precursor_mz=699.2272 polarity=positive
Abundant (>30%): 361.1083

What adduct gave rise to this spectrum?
[2M+Na]+
Which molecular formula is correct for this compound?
C15H16F2N4O3
Deduce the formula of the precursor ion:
C30H32F4N8NaO6+
MS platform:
Bruker timsTOF Pro 2
Energy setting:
20 eV
CCS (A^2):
241.1
